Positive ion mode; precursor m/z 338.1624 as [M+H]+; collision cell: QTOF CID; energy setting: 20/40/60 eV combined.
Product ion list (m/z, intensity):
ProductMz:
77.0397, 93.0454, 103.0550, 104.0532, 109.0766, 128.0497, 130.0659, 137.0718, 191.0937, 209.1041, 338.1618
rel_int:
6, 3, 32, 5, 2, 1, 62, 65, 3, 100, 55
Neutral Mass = 337.1539
Precursor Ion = C18H20N5O2+
Fragments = 209.1041 C9H13N4O2+; 130.0659 C9H8N+; 103.0550 C8H7+
Diagnostic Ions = 77.0397 = phenyl
Formula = C18H19N5O2
Rdbe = 12
Groups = amide, aniline nitrogen, nitrile, benzene ring, morpholine, pyrimidine
Smiles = C(=O)(NC(C)c1ccc(C#N)cc1)c1cc(N2CCOCC2)ncn1
